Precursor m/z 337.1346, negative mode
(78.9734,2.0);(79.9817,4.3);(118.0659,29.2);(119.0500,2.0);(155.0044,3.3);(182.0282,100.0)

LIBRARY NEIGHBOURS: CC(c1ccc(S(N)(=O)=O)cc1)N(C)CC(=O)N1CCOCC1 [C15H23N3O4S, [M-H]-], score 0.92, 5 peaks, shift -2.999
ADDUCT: [M-H]-
FORMULA: C15H22N4O3S
FRAGMENTS: 182.0282 C8H8NO2S-; 79.9817 H2NO2S-
GROUPS: tertiary amine; sulfonamide; benzene ring
SMILES: CCCc1noc(CN(C)C(C)c2cccc(S(N)(=O)=O)c2)n1
NAME: 3-(1-{methyl[(3-propyl-1,2,4-oxadiazol-5-yl)methyl]amino}ethyl)benzene-1-sulfonamide
INSTRUMENT: Bruker timsTOF Pro 2
COLLISION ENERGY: 60 eV
CCS: 188.2
